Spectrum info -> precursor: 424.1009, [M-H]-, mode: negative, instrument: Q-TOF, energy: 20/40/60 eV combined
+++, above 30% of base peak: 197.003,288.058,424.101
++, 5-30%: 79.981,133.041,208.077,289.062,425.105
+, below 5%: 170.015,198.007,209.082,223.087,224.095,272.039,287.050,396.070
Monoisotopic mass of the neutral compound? 425.1079. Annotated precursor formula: C18H22N3O5S2-. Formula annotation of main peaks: 208.077 C14H10NO-; 197.003 C7H5N2O3S-; 79.981 H2NO2S-. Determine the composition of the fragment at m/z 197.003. C7H5N2O3S-. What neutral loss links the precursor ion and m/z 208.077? C4H12N2O4S2. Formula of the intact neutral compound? C18H23N3O5S2. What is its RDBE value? 9. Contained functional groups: amide, sulfonamide, benzene ring. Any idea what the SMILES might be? CCN(CC)S(=O)(=O)c1cc(C(=O)Nc2cccc(S(N)(=O)=O)c2)ccc1C.
